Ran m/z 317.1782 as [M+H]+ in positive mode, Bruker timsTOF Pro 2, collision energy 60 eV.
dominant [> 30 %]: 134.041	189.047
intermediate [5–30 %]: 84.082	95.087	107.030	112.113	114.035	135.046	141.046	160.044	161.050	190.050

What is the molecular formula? C17H21FN4O. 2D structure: CC(N)C1CCCCN1C(=O)c1ccn(-c2cccc(F)c2)n1.
